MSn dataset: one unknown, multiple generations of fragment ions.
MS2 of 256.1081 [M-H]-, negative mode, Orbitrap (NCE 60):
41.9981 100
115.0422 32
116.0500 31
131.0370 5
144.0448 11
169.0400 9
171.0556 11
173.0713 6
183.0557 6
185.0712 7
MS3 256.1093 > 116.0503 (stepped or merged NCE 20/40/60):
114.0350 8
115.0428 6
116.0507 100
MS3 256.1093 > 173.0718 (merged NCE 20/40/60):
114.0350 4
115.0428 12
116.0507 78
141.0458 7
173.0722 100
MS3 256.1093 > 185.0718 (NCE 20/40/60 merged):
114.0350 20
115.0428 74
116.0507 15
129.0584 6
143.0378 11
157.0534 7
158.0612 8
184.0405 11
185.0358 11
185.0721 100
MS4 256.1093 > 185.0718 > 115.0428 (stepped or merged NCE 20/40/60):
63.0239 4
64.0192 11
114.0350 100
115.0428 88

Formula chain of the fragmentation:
C14H14N3O2- -(C6H8N2O2)-> C8H6N-
C14H14N3O2- -(C4H5NO)-> C10H9N2O-
C14H14N3O2- -(C3H5NO)-> C11H9N2O- -(C3H4NO)-> C8H5N-
FORMULA	C14H15N3O2
SMILES	O=C1CN(C(=O)c2ccc3cc[nH]c3c2)CCCN1
